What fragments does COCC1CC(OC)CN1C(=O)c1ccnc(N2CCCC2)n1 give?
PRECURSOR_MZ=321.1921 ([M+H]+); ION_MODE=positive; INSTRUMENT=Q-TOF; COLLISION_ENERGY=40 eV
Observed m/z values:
**small (0-5%)** 119.0611 [C7H7N2+] / 150.1033 [C8H12N3+] / 217.1092 [C11H13N4O+] / 229.1455 [C13H17N4+] / 257.1403 [C14H17N4O+] / 321.1932 [C16H25N4O3+]
**medium (5-30%)** 94.0407 [C4H4N3+] / 106.0407 [C5H4N3+] / 231.1251 [C12H15N4O+] / 289.1671 [C15H21N4O2+]
**large (30-100%)** 148.0878 [C8H10N3+]
